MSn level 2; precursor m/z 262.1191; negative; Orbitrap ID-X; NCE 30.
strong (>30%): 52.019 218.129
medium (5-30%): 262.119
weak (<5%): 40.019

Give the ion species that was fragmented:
[M-H]-
Neutral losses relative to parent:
CO2 (carbon dioxide) to 218.129
Top-ranked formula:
C13H17N3O3
Elucidated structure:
Cc1ccc(C(=O)N2CCCC(C)(C(=O)O)C2)nn1
Name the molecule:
3-methyl-1-(6-methylpyridazine-3-carbonyl)piperidine-3-carboxylic acid
